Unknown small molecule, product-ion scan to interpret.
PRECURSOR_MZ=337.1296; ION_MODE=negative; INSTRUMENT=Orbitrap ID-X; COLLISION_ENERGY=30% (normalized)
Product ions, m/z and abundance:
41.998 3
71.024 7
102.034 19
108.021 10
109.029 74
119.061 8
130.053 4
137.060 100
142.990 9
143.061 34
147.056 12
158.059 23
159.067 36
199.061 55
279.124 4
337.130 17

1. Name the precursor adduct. [M-H]-
2. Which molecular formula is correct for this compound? C18H18N4O3
3. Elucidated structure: CCOc1ccccc1OCC(=O)NN=C1N=C(N)c2ccccc21
